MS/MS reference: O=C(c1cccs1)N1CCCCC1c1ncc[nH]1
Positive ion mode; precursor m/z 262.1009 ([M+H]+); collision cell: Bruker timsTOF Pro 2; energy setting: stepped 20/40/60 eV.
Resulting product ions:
81.045:3 [C4H5N2+] 82.995:6 [C4H3S+] 84.081:11 [C5H10N+] 107.061:5 [C6H7N2+] 110.991:100 [C5H3OS+] 119.062:2 [C7H7N2+] 135.093:14 [C8H11N2+] 178.098:2 [C9H12N3O+] 179.028:5 193.044:6 194.060:3 262.102:45 [C13H16N3OS+]
CCS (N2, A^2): 156.9
